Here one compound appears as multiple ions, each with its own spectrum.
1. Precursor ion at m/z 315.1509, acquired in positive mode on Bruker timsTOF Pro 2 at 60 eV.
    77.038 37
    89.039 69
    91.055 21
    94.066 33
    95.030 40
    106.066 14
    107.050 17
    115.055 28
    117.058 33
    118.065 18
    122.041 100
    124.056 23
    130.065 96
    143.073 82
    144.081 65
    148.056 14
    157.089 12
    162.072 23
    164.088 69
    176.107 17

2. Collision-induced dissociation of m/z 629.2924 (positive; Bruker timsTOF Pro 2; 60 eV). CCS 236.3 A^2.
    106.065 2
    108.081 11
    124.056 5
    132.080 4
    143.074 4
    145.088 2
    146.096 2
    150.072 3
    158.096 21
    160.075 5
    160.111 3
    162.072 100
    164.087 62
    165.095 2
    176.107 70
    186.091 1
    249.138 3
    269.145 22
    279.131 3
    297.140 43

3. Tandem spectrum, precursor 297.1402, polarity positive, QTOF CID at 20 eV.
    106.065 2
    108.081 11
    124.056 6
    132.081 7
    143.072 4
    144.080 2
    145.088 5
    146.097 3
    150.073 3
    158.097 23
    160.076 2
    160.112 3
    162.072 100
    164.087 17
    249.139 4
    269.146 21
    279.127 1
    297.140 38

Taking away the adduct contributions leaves 314.1436 from 315.1509 as [M+H]+; 314.1426 from 629.2924 as [2M+H]+; 314.1435 from 297.1402 as [M+H-H2O]+.
What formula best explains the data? C18H19FN2O2
Dominant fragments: from the [M+H-H2O]+ precursor, 269.146 C17H18FN2+; 164.087 C10H11FN+; 162.072 C10H9FN+; 132.081 C9H10N+; 108.081 C7H10N+
Elucidated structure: O=C1C(Nc2cccc(CO)c2)CCCN1c1ccccc1F
